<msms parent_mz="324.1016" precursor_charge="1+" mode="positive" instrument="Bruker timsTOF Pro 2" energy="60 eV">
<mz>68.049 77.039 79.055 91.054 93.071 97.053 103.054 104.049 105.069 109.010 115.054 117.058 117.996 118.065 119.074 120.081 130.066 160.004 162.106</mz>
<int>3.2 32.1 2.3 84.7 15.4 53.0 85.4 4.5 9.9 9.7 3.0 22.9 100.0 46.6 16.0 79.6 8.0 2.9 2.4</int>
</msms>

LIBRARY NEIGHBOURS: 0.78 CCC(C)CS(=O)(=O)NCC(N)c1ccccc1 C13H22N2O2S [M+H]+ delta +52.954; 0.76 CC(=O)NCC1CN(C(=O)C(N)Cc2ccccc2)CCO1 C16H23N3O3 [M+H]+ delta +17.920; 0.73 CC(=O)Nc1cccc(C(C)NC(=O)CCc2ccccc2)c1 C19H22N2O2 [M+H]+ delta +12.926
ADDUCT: [M+H]+
CANDIDATE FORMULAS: C14H17N3O4S (+1.1 ppm), C10H20ClF2NO6 (-1.2 ppm), C17H13F4NO (+3.1 ppm), C14H17F4NOS (-7.3 ppm), C14H14FN3O5 (+8.0 ppm); 63 CHNOPSFCl formulas within 10 ppm
FORMULA: C14H17N3O4S
RDBE: 8
SMILES: Cc1noc(C)c1S(=O)(=O)NC(Cc1ccccc1)C(N)=O
